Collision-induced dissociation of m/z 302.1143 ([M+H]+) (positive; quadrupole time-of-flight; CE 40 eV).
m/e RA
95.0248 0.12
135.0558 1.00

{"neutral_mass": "301.1063", "candidate_formulas": "C12H16FN3O5 (-1.2 ppm), C7H17ClFN7O3 (+1.6 ppm), C15H15N3O4 (+2.5 ppm), C14H20ClNO4 (-3.5 ppm), C12H19N3O4S (-8.6 ppm); 38 CHNOPSFCl formulas within 10 ppm", "formula": "C15H15N3O4", "fragments": "135.0558 C7H7N2O+; 95.0248 C4H3N2O+", "groups": "carboxylic acid, amide, benzene ring, pyrazole", "smiles": "O=C(O)COc1cccc(NC(=O)c2cnn(C3CC3)c2)c1"}
